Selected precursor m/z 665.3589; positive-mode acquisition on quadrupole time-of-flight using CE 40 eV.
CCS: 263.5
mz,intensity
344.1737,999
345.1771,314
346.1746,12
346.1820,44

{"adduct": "[2M+Na]+", "formula": "C20H23N3O", "fragments": "344.1737 C20H23N3NaO+"}
